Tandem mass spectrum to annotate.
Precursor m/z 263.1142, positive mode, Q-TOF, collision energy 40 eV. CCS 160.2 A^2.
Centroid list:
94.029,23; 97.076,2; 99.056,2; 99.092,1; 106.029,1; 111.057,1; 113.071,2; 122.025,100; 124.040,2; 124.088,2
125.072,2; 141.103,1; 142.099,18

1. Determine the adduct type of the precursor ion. [M+H]+
2. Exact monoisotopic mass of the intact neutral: 262.1066
3. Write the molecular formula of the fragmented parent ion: C12H15N4O3+
4. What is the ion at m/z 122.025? C6H4NO2+
5. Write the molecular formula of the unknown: C12H14N4O3
6. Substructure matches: amide; urea; pyridine; piperazine
7. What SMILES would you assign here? c1cc(C(=O)N2CCN3C(=O)NCC3C2)c[nH]c1=O
